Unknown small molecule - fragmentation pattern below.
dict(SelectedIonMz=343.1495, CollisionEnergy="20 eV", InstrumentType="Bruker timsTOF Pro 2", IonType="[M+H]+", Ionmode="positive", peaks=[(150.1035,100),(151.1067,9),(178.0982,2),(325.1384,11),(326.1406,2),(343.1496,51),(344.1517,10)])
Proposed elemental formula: C14H17F3N6O. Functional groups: lactam; pyrazole; trifluoromethyl. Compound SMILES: Cn1ccc(N2CCCC(Nc3ccn(CC(F)(F)F)n3)C2=O)n1.
